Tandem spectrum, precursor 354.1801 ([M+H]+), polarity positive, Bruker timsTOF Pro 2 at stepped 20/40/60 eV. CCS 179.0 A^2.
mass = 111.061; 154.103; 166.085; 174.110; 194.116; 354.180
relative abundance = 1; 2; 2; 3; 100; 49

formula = C18H22F3N3O
smiles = Cn1c(CN2CCC(C(F)(F)F)C(C)(C)C2)nc2ccccc2c1=O
